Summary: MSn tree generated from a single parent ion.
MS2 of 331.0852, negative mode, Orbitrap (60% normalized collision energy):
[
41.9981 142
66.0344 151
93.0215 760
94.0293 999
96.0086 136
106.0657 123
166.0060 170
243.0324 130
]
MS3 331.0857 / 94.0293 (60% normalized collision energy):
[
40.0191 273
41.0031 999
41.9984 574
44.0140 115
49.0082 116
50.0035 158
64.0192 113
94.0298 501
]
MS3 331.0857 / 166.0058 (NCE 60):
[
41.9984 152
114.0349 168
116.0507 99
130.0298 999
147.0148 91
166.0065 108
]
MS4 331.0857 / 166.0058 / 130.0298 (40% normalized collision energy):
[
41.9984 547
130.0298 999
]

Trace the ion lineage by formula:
C17H16ClN2O3-, minus C12H12ClNO2 gives C5H4NO-
C17H16ClN2O3-, minus C9H11NO2 gives C8H5ClNO-, minus ClH gives C8H4NO-
What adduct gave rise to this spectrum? [M-H]-. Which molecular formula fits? C17H17ClN2O3. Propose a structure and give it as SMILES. Cc1ccc(Cl)cc1NC(=O)c1ccnc(OC2CCOC2)c1. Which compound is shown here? N-(5-chloro-2-methylphenyl)-2-(oxolan-3-yloxy)pyridine-4-carboxamide.
